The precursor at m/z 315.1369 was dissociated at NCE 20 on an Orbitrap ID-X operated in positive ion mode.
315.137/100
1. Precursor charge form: [M+H]+
2. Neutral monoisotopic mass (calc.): 314.1298
3. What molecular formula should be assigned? C17H19ClN4
4. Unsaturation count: 10
